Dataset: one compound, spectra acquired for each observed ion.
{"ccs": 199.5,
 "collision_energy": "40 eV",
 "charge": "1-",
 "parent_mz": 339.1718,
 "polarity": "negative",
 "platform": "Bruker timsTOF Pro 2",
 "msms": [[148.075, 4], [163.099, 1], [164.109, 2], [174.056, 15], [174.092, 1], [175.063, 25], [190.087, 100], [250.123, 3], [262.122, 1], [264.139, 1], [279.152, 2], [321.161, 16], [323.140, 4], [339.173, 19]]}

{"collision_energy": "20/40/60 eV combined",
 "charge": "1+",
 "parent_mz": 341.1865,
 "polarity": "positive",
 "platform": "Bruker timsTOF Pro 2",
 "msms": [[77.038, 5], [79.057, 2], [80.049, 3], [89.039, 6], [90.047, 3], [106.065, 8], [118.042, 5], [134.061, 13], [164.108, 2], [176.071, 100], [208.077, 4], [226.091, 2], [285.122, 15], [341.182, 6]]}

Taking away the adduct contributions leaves 340.1791 from 339.1718 as [M-H]-, 340.1792 from 341.1865 as [M+H]+.
Molecular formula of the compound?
C20H24N2O3
Peak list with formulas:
from the [M-H]- precursor, 323.140 C19H19N2O3-, 321.161 C20H21N2O2-, 190.087 C11H12NO2-, 175.063 C10H9NO2-, 174.056 C10H8NO2-
Putative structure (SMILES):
O=C(Nc1cc(C(C)(C)C)ccc1O)c1ccc(CNC(C)=O)cc1
